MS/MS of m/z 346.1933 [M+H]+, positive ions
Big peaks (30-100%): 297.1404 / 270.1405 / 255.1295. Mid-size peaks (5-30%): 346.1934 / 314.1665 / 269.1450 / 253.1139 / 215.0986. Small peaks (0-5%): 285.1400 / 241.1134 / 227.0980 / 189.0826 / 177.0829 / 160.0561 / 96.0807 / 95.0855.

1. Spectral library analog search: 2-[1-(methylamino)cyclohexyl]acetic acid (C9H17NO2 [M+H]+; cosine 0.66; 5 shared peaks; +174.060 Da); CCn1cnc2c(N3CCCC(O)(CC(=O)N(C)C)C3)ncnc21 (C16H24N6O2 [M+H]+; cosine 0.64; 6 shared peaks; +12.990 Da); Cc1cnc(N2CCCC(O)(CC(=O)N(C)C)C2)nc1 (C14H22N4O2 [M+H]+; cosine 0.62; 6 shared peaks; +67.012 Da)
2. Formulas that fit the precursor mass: C19H24FN3O2 (+2.2 ppm), C9H22F3N9O2 (+3.4 ppm), C11H28FN5O4S (+4.1 ppm), C11H29ClFN7S (-5.1 ppm), C14H27N5O3S (+7.4 ppm); 40 CHNOPSFCl formulas within 10 ppm
3. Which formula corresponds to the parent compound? C19H24FN3O2
4. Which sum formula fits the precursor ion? C19H25FN3O2+
5. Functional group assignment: amide; methoxy; benzene ring; pyridine; piperidine; aryl fluoride
6. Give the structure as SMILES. O(C)Cc1cc(N2CCCC(CCC(N)=O)C2)c2cc(F)ccc2n1
7. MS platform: Bruker timsTOF Pro 2
8. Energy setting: 40 eV
9. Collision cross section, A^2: 181.8
